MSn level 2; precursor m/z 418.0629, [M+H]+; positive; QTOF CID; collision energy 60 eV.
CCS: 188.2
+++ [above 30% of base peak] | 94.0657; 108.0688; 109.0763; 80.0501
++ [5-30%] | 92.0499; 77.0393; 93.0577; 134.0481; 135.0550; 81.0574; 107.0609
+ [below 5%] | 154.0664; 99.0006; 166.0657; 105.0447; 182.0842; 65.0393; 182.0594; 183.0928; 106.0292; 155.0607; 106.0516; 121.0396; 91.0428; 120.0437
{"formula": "C19H16ClN3O4S", "diagnostic_ions": "77.0393 = phenyl", "smiles": "O=C(Nc1ccccc1)Nc1cccc(NS(=O)(=O)c2cccc(Cl)c2O)c1"}
